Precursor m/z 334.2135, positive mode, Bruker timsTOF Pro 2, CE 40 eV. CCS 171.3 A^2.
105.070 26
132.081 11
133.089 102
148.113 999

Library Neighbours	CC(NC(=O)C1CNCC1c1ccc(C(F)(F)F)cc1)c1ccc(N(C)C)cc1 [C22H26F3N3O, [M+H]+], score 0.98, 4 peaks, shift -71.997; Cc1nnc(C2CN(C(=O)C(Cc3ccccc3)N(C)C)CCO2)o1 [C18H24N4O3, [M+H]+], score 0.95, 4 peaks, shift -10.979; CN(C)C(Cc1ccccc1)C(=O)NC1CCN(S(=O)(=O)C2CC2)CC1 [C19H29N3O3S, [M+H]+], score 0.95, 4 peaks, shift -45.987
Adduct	[M+H]+
Candidate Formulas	C17H32ClNO3 (-2.5 ppm), C18H27N3O3 (+2.9 ppm), C12H28N7O2P (+6.0 ppm), C13H27F4N3O2 (+6.9 ppm), C15H31N3O3S (-7.2 ppm); 18 CHNOPSFCl formulas within 10 ppm
Formula	C18H27N3O3
Smiles	COC(=O)N1CCCN(C(=O)C(Cc2ccccc2)N(C)C)CC1
